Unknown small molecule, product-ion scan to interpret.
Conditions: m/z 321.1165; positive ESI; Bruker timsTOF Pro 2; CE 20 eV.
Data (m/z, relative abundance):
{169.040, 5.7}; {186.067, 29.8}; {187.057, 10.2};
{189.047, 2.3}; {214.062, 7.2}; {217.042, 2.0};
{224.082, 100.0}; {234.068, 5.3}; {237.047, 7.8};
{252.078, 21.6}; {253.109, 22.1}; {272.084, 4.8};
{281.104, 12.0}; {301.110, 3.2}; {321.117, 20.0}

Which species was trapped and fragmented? [M+H]+. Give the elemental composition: C15H14F2N4O2. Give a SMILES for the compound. CC(C#N)CNC(=O)c1c[nH]nc1-c1cccc(OC(F)F)c1.
